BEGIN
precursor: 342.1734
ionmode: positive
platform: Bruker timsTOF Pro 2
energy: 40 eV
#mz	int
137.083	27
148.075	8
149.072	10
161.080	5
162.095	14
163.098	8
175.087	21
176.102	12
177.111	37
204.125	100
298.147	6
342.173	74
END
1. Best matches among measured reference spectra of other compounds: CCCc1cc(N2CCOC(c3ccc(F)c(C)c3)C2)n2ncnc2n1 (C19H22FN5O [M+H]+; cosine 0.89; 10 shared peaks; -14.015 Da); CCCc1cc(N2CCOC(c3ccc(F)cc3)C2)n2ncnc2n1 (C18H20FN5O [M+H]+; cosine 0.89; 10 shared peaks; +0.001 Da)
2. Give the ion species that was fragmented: [M+H]+
3. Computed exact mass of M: 341.1652
4. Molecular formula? C18H20FN5O
5. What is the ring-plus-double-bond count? 11
6. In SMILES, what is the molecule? CCCc1cc(N2CCOC(c3ccccc3F)C2)n2ncnc2n1
